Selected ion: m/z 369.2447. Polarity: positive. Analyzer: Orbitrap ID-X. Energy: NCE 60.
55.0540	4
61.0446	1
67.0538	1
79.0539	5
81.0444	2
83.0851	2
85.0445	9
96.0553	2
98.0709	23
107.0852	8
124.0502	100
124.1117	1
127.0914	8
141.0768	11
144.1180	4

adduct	[M+H]+
candidate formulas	C18H38Cl2N2O (+3.5 ppm), C19H30F2N4O (-3.7 ppm), C14H36N6OS2 (-4.8 ppm); 16 CHNOPSFCl formulas within 5 ppm
formula	C19H30F2N4O
fragments	141.0768 C5H9N4O+; 127.0914 C8H12F+; 124.0502 C5H6N3O+; 107.0852 C8H11+; 98.0709 C4H8N3+; 85.0445 C5H6F+; 79.0539 C6H7+; 55.0540 C4H7+
groups	urea, pyrazole
smiles	Cc1cn(C2CCCCC2)nc1NC(=O)NC(C)C1CCC(F)(F)CC1
